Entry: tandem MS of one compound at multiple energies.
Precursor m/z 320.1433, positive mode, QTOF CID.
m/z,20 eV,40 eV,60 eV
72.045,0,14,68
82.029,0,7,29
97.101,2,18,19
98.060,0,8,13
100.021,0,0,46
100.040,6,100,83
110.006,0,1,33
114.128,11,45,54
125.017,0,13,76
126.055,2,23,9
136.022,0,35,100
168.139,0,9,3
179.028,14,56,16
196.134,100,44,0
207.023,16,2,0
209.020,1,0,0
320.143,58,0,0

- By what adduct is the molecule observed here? [M+H]+
- Main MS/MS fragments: 207.023 C9H7N2O2S+, 179.028 C8H7N2OS+, 125.017 C5H5N2S+, 114.128 C7H16N+, 98.060 C5H8NO+, 97.101 C7H13+, 82.029 C4H4NO+, 72.045 C3H6NO+
- what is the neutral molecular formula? C16H21N3O2S
- SMILES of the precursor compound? CC1CCCC(C)N1C(=O)CCc1nc(-c2ccsc2)no1
